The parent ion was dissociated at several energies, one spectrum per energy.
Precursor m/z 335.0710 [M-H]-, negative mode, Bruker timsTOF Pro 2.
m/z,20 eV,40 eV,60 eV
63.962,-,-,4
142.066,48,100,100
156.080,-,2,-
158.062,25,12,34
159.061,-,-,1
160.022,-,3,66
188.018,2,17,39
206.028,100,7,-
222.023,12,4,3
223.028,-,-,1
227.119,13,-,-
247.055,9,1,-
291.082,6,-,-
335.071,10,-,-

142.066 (C10H8N-) becomes the base peak at high energy, while 206.028 (C10H8NO2S-) holds that role at low energy.
Q: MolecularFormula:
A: C15H16N2O5S
Q: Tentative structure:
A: C1OCCN(S(=O)(=O)c2c(C)ccc3ncccc23)C1C(=O)O
